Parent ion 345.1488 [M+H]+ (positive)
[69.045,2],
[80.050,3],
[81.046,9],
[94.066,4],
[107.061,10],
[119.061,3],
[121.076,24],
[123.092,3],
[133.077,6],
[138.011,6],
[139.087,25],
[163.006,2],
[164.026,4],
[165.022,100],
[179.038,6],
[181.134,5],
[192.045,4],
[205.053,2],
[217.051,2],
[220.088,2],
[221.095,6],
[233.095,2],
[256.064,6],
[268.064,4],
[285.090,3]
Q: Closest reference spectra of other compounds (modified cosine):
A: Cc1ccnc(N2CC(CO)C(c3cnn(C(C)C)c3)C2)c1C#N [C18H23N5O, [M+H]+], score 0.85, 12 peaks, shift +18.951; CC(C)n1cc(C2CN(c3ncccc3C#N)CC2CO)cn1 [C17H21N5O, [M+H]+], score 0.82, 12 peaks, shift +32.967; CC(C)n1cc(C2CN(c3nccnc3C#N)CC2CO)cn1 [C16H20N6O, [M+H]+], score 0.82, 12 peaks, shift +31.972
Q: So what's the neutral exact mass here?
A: 344.1404
Q: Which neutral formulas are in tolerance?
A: C10H23Cl2FN8 (+2.5 ppm), C18H21ClN4O (+3.3 ppm), C14H27Cl2FN2O2 (-5.3 ppm), C15H27ClF2O2S (+7.8 ppm), C10H22F2N6O3S (-7.8 ppm); 71 CHNOPSFCl formulas within 10 ppm
Q: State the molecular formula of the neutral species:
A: C18H21ClN4O
Q: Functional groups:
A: alcohol, aniline nitrogen, nitrile, benzene ring, pyrrolidine, pyrazole, aryl chloride
Q: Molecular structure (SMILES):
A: CC(C)n1cc(C2CN(c3c(Cl)cccc3C#N)CC2CO)cn1
Q: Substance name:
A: 3-chloro-2-[(3S,4R)-3-(hydroxymethyl)-4-[1-(propan-2-yl)-1H-pyrazol-4-yl]pyrrolidin-1-yl]benzonitrile
Q: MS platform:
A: Bruker timsTOF Pro 2
Q: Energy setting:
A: 40 eV
